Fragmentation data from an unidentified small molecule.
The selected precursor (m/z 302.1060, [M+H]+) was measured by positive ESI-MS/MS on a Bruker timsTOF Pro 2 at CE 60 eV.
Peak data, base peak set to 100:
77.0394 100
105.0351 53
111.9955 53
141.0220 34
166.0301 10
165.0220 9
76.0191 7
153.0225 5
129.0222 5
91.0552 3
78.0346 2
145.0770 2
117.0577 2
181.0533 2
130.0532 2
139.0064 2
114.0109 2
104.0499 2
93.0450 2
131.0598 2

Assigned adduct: [M+H]+. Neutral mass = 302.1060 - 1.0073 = 301.0987 Da.
Elemental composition C16H16ClN3O (+1.8 ppm, RDBE 10), picked from 38 formulas within 10 ppm.
Diagnostic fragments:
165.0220 C8H6ClN2+, loss of C8H11NO
141.0220 C6H6ClN2+, loss of C10H11NO
111.9955 C5H3ClN+, loss of C11H14N2O
105.0351 C7H5O+, loss of C9H12ClN3; benzoyl
77.0394 C6H5+, loss of C10H12ClN3O; phenyl
Identity: N-[1-(3-chloropyridin-2-yl)pyrrolidin-3-yl]benzamide, C16H16ClN3O, structure O=C(NC1CCN(c2ncccc2Cl)C1)c1ccccc1.
